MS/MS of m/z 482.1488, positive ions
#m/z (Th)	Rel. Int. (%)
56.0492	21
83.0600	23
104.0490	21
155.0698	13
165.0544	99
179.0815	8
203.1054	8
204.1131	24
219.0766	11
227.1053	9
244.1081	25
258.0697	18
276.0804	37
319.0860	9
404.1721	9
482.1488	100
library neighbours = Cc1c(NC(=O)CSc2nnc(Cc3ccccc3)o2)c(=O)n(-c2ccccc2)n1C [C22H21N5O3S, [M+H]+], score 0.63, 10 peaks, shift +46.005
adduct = [M+H]+
neutral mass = 481.1420
formula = C23H23N5O5S
fragments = 276.0804 C13H14N3O2S+; 244.1081 C13H14N3O2+; 204.1131 C11H14N3O+
smiles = COc1ccc(-c2nnc(SCC(=O)Nc3c(C)n(C)n(-c4ccccc4)c3=O)o2)cc1OC
instrument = Orbitrap ID-X
collision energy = stepped or merged NCE 20/30/60
